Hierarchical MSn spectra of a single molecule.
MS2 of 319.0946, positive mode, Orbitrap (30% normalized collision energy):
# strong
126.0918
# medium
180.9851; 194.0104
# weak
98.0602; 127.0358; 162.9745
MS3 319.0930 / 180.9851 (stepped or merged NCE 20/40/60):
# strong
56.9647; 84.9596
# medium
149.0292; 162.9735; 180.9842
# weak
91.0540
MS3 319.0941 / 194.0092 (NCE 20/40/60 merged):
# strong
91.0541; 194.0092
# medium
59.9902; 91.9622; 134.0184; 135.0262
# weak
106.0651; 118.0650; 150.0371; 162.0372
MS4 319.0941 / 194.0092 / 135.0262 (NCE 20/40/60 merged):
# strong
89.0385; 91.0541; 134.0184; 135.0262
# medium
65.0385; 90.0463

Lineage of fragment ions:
C16H19N2OS2+, minus C7H11NO gives C9H8NS2+, minus CHNS gives C8H7S+
ADDUCT: [M+H]+
FORMULA: C16H18N2OS2
SMILES: O=C(CCSc1nc(-c2ccccc2)cs1)N1CCCC1
